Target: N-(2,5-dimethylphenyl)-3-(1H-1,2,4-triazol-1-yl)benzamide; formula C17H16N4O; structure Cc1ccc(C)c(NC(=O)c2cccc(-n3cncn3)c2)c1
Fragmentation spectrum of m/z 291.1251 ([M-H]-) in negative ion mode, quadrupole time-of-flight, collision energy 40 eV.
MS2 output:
strong (>30%): 68.0262 [C2H2N3-] 144.0567 [C8H6N3-]
medium (5-30%): 146.0607 [C9H8NO-] 264.1152
weak (<5%): 117.0460 246.1030 273.1144 [C17H13N4-] 291.1244 [C17H15N4O-]
Collision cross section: 174.6
